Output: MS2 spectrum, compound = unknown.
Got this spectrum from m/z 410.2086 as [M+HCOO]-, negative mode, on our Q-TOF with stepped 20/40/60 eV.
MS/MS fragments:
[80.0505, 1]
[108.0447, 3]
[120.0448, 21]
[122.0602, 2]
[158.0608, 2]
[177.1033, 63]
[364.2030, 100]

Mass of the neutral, [M+HCOO]- basis: 410.2086 - 44.9982 = 365.2104 Da
Formula: C22H27N3O2, +0.2 ppm, RDBE 11 (one of 33 candidates at 10 ppm).
The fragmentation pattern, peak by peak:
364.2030 C22H26N3O2-, loss of formic acid from the adduct (CH2O2)
177.1033 C10H13N2O-, loss of C13H15NO3
120.0448 C7H6NO-, loss of C16H22N2O3
108.0447 C6H6NO-, loss of C17H22N2O3
Parts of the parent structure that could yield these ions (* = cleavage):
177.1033 *N1CCN(c2cccc(O)c2)CC1
108.0447 *N(*)c1cccc(O)c1
Output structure O=C(NC(c1ccccc1)C1CCC1)N1CCN(c2cccc(O)c2)CC1, formula C22H27N3O2.
